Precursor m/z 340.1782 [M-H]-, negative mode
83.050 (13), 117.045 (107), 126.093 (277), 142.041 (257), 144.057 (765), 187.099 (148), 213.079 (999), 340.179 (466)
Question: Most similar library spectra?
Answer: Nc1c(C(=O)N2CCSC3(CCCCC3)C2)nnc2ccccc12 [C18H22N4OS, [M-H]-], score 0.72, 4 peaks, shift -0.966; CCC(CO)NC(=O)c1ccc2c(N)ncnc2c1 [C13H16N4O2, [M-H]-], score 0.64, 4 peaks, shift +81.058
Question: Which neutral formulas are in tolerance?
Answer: C18H23N5O2 (+0.9 ppm), C15H24FN5O3 (-2.5 ppm), C16H22F3N5 (+8.0 ppm); 32 CHNOPSFCl formulas within 10 ppm
Question: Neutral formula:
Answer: C18H23N5O2
Question: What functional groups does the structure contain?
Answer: amide; lactam; benzene ring; imidazole
Question: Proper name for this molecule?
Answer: N-[1-(1H-1,3-benzodiazol-2-yl)azetidin-3-yl]-1-methyl-2-oxoazepane-3-carboxamide
Question: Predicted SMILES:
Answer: N1(c2nc3ccccc3[nH]2)CC(NC(=O)C2CCCCN(C)C2=O)C1
Question: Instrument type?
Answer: Bruker timsTOF Pro 2
Question: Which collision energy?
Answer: stepped 20/40/60 eV
Question: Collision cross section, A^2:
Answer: 175.3
